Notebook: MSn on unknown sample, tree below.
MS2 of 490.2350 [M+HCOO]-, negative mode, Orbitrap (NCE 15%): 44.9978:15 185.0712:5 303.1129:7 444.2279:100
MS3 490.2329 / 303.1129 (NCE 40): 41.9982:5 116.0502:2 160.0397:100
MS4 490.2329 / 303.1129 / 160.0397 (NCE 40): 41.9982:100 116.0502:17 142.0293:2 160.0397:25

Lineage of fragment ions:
C28H32N3O5-, minus C9H17NO3 gives C19H15N2O2-, minus C10H9N gives C9H6NO2-
1. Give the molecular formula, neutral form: C27H31N3O3
2. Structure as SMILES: COCCN1C(=O)c2ccccc2C(C(=O)NCCc2c[nH]c3ccccc23)C12CCCC2
